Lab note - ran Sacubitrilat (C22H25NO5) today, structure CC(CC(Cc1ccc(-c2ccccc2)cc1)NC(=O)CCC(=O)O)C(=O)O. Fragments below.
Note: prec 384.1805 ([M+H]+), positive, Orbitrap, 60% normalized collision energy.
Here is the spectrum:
69.0697 = 9; 98.0599 = 12; 100.0392 = 6; 165.0701 = 37; 167.0858 = 40; 178.0781 = 60; 179.0858 = 19; 193.1015 = 100
